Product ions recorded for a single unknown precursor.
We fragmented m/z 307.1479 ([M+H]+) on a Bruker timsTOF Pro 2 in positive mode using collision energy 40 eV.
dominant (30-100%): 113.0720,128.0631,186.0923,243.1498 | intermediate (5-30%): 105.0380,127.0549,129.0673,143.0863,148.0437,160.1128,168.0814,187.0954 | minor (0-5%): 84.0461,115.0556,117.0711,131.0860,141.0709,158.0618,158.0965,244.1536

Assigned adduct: [M+H]+. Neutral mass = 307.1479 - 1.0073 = 306.1406 Da.
33 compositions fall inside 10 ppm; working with C16H22N2O2S (+1.4 ppm; RDBE 7).
Taking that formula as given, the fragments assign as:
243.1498 C15H19N2O+, loss of CH4OS
186.0923 C12H12NO+, loss of C4H11NOS
168.0814 C12H10N+, loss of C4H13NO2S
160.1128 C11H14N+, loss of C5H9NO2S
148.0437 C5H10NO2S+, loss of C11H13N
143.0863 C11H11+, loss of C5H12N2O2S
128.0631 C10H8+, loss of C6H15N2O2S
113.0720 C5H9N2O+, loss of C11H14OS
105.0380 C4H9OS+, loss of C12H14N2O
Observed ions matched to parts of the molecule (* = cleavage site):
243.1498 *CC(C)NC(=O)N1CCC=C(c2ccccc2)C1
186.0923 *C(=O)N1CCC=C(c2ccccc2)C1
160.1128 *N1CCC=C(c2ccccc2)C1
148.0437 *C(=O)NC(C)CS(C)=O
On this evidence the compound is N-(1-methanesulfinylpropan-2-yl)-5-phenyl-1,2,3,6-tetrahydropyridine-1-carboxamide (C16H22N2O2S), SMILES CC(CS(C)=O)NC(=O)N1CCC=C(c2ccccc2)C1.
Caveat: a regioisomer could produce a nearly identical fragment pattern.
